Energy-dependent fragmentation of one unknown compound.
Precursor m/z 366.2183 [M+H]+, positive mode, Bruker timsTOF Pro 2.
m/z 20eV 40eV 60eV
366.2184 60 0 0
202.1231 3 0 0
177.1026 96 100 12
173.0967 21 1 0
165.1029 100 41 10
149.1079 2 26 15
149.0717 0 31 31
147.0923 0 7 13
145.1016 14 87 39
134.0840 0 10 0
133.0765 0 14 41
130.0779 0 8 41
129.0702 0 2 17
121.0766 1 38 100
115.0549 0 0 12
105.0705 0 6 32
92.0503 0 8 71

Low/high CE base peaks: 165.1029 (C9H13N2O+) / 121.0766 (C7H9N2+).
Which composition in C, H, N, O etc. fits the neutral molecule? C22H27N3O2. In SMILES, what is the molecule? Cc1cc(C)cc(C2(C(=O)NCc3cccnc3N3CCOCC3)CC2)c1. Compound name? 1-(3,5-dimethylphenyl)-N-{[2-(morpholin-4-yl)pyridin-3-yl]methyl}cyclopropane-1-carboxamide.
